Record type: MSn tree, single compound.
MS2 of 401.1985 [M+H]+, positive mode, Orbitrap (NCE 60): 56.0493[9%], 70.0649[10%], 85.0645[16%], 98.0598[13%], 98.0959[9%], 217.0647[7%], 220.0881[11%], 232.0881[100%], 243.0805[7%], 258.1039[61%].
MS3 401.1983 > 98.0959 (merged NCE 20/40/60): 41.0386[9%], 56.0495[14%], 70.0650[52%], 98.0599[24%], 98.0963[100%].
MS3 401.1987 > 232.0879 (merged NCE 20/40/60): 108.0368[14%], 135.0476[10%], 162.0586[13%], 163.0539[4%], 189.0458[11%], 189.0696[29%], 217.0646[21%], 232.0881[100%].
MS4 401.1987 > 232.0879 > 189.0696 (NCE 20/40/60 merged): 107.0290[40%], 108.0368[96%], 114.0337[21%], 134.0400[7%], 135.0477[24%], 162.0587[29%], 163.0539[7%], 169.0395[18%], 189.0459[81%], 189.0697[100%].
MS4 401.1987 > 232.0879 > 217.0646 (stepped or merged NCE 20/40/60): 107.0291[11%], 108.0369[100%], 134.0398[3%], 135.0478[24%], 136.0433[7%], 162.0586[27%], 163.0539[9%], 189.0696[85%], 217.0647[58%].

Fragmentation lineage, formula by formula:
C21H26FN4O3+ -(C15H14FN3O3)-> C6H12N+
C21H26FN4O3+ -(C9H15NO2)-> C12H11FN3O+ -(C2H3O)-> C10H8FN3+
C21H26FN4O3+ -(C9H15NO2)-> C12H11FN3O+ -(CH3)-> C11H8FN3O+
1. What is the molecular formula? C21H25FN4O3
2. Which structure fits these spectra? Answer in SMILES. COc1ccc(-c2ncnc(N3CC(N(C)C(=O)C4CCCCO4)C3)c2F)cc1
